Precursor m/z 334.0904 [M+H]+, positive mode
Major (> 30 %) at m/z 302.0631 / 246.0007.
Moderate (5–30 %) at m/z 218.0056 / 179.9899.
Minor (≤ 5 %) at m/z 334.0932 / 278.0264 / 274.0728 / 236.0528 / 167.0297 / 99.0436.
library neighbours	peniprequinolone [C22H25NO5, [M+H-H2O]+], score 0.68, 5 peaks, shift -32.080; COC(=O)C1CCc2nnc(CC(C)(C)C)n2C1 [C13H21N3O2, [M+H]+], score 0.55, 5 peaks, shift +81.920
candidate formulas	C11H15F4NO6 (-1.3 ppm), C10H16N5O6P (-2.1 ppm), C12H19N3O4S2 (+4.3 ppm); 74 CHNOPSFCl formulas within 10 ppm
formula	C12H19N3O4S2
fragments	302.0631 C11H16N3O3S2+; 246.0007 C7H8N3O3S2+; 218.0056 C6H8N3O2S2+
smiles	COC1CC1C(=O)Nc1ncc(S(=O)(=O)NC(C)(C)C)s1
instrument	Bruker timsTOF Pro 2
collision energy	20 eV
ccs	256.9
